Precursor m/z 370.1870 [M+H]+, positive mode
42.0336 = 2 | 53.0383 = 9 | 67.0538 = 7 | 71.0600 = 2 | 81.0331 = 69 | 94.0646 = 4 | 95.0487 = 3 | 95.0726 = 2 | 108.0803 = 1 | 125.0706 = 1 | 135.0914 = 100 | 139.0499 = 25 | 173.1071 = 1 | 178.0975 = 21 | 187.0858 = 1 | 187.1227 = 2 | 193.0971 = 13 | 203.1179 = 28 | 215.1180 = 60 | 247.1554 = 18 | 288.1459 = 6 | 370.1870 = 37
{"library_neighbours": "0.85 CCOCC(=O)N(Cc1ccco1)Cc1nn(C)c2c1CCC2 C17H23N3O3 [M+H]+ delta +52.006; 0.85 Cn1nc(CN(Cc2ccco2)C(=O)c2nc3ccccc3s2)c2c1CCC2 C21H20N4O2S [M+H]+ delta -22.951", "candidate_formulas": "C19H23N5O3 (-1.0 ppm), C14H32ClN5S2 (+2.6 ppm), C18H27NO7 (+2.6 ppm), C16H32FNO3S2 (-2.8 ppm), C12H29ClN7O2P (-3.2 ppm); 26 CHNOPSFCl formulas within 5 ppm", "formula": "C19H23N5O3", "smiles": "COc1nn(C)cc1C(=O)N(Cc1ccco1)Cc1nn(C)c2c1CCC2", "instrument": "Orbitrap ID-X", "collision_energy": "stepped or merged NCE 15/20/30/60"}
